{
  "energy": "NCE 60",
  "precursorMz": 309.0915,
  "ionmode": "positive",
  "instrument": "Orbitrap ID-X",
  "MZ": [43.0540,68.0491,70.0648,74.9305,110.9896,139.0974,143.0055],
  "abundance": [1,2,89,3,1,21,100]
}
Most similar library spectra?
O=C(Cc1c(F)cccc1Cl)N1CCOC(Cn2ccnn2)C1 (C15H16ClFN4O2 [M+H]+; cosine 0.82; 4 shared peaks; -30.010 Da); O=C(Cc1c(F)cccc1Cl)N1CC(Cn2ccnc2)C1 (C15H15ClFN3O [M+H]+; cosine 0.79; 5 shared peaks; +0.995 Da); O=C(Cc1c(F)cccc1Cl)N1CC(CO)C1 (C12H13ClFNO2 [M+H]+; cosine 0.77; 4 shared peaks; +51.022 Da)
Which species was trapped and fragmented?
[M+H]+
So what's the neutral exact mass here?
308.0840
What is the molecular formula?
C14H14ClFN4O
Elemental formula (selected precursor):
C14H15ClFN4O+
Which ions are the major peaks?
143.0055 C7H5ClF+, 139.0974 C6H11N4+, 70.0648 C4H8N+
SMILES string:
O=C(Cc1c(F)cccc1Cl)N1CCC(n2nccn2)C1
